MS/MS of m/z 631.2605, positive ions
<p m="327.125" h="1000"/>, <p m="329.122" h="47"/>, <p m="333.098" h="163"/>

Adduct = [2M+Na]+
Formula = C15H20N4OS
Instrument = Bruker timsTOF Pro 2
Collision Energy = 20 eV
Ccs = 244.3
